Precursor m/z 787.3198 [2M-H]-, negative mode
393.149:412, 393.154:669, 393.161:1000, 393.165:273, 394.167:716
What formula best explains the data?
C21H22N4O4
Which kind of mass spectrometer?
Bruker timsTOF Pro 2
Energy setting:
20 eV
Collision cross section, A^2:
265.0
